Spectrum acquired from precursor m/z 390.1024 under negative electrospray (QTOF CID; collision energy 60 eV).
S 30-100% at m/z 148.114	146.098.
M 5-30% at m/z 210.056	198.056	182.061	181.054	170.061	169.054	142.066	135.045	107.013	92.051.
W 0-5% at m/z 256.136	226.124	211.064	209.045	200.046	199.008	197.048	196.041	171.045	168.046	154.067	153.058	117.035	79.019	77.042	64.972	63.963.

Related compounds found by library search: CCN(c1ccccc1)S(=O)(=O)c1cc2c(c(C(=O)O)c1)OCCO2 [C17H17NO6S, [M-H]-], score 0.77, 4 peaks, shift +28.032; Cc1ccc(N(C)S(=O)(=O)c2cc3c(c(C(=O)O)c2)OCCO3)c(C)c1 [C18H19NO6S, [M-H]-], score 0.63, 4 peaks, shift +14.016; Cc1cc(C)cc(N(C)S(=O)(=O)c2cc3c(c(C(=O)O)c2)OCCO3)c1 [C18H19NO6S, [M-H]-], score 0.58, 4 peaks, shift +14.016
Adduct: [M-H]-
Which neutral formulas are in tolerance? C17H15F2N5O4 (+1.2 ppm), C19H21NO6S (+1.8 ppm), C12H26NO9PS (+7.9 ppm), C23H21NOS2 (+8.2 ppm), C14H25ClF3N3S2 (-8.6 ppm); 137 CHNOPSFCl formulas within 10 ppm
Neutral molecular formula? C19H21NO6S
Any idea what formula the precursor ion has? C19H20NO6S-
Compound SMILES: C(CC)CN(c1ccccc1C(=O)O)S(=O)(=O)c1ccc2c(c1)OCCO2
Can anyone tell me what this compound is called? 2-(N-butyl-2,3-dihydro-1,4-benzodioxine-6-sulfonamido)benzoic acid
